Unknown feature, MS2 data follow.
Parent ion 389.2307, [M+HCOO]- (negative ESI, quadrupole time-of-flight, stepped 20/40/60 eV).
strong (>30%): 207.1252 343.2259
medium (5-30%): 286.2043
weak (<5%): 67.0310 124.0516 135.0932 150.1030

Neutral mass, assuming [M+HCOO]-: 389.2307 - 44.9982 = 344.2325 Da.
Accurate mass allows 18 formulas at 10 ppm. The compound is C18H28N6O (+0.1 ppm, 8 rings plus double bonds).
Fragment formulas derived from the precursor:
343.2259 C18H27N6O-, loss of formic acid from the adduct (CH2O2)
286.2043 C16H24N5-, loss of C3H5NO3
207.1252 C10H15N4O-, loss of C9H14N2O2
150.1030 C8H12N3-, loss of C11H17N3O3
135.0932 C8H11N2-, loss of C11H18N4O3
67.0310 C3H3N2-, loss of C16H26N4O3
Fragment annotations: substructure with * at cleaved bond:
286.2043 *c1ccn(C2CCCN(Cc3c[nH]nc3C(C)(C)C)C2)n1
207.1252 *N1CCCC(n2ccc(C(=O)NC)n2)C1
135.0932 *Cc1c[nH]nc1C(C)(C)C
The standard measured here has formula C18H28N6O and structure CNC(=O)c1ccn(C2CCCN(Cc3c[nH]nc3C(C)(C)C)C2)n1.
Note: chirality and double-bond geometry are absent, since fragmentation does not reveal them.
